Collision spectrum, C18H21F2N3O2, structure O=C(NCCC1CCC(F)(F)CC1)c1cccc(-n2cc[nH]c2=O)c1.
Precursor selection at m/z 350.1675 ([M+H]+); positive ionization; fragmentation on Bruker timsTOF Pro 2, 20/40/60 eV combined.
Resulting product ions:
{"mz": [187.0510, 330.1611, 159.0561, 116.0500, 124.1126, 131.0617, 132.0445, 89.0388], "intensity": [1.00, 0.55, 0.54, 0.17, 0.10, 0.05, 0.02, 0.02]}
